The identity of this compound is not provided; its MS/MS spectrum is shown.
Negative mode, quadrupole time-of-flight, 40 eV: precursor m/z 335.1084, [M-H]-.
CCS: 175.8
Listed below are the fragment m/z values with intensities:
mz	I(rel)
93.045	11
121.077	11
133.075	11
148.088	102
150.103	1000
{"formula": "C16H18ClFN4O", "smiles": "O=C(NCc1ccc(Cl)cc1F)N1CCC(c2ccn[nH]2)CC1"}
